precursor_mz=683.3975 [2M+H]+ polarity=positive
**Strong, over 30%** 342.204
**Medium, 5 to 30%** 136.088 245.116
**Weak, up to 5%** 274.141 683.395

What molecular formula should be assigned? C17H23N7O
Substructures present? urea, pyrazole
Propose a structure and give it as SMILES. CC1=CCCN(C(=O)Nc2cnn(Cc3nnc4n3CCCC4)c2)C1
Which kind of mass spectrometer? Bruker timsTOF Pro 2
CE: 20/40/60 eV combined
CCS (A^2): 258.7
